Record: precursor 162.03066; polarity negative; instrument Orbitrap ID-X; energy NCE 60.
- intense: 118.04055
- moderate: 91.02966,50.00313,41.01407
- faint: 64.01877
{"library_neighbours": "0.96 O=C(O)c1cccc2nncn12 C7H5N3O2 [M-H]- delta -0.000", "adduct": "[M-H]-", "neutral_mass": "163.0382", "candidate_formulas": "C7H5N3O2 (-1.5 ppm)", "formula": "C7H5N3O2", "fragments": "118.04055 C6H4N3-", "smiles": "O=C(O)c1cnc2nc[nH]c2c1", "name": "3H-IMIDAZO[4,5-B]PYRIDINE-6-CARBOXYLIC ACID"}
